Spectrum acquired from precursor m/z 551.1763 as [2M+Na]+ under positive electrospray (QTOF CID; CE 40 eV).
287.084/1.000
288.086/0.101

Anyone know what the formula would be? C13H16N2O2S
